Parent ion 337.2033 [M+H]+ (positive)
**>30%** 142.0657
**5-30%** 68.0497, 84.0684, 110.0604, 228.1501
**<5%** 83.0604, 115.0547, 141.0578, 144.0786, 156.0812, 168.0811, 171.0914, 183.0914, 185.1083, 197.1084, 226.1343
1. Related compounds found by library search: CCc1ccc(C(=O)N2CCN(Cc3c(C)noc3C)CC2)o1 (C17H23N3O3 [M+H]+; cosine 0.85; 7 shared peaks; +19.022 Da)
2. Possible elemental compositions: C17H33FOS2 (+1.0 ppm), C12H26ClFN8 (+2.2 ppm), C20H24N4O (+3.0 ppm), C20H32S2 (+4.4 ppm), C15H24F4N4 (+6.9 ppm); 24 CHNOPSFCl formulas within 10 ppm
3. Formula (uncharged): C20H24N4O
4. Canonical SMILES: Cc1noc(C)c1CN1CCN(Cc2cccc3cccnc23)CC1
5. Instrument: Bruker timsTOF Pro 2
6. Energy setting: 40 eV
7. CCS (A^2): 185.6
